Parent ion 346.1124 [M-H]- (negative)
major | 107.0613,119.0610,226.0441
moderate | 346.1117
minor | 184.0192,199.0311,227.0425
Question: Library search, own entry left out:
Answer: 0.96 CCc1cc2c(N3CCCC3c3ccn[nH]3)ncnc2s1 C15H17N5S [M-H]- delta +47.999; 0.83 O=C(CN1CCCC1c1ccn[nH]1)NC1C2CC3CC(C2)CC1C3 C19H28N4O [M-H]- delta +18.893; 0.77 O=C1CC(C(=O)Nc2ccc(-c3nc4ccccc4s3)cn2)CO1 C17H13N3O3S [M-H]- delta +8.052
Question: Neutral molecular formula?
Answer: C19H17N5S
Question: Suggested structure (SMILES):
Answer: c1ccc(-c2csc3ncnc(N4CCCC4c4ncc[nH]4)c23)cc1
Question: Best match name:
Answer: 2-(1-{5-phenylthieno[2,3-d]pyrimidin-4-yl}pyrrolidin-2-yl)-1H-imidazole
Question: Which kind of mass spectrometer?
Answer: Bruker timsTOF Pro 2
Question: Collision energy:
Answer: stepped 20/40/60 eV
Question: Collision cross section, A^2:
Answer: 179.7
